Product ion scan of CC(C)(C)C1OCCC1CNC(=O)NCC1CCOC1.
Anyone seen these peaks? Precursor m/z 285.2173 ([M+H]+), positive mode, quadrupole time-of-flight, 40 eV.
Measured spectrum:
184.1345|7(C10H18NO2+)  166.1255|5(C10H16NO+)  158.1549|30(C9H20NO+)  142.1231|41(C8H16NO+)  140.1437|13(C9H18N+)  124.0760|6(C7H10NO+)  123.1174|31(C9H15+)  109.1023|6(C8H13+)  102.0922|100(C5H12NO+)  100.0758|18(C5H10NO+)  97.1019|22(C7H13+)  95.0851|13(C7H11+)  93.0698|6(C7H9+)  85.0652|54(C5H9O+)  83.0859|7(C6H11+)  83.0491|41(C5H7O+)  81.0701|70(C6H9+)  79.0549|14(C6H7+)  72.0810|8(C4H10N+)  67.0547|31(C5H7+)
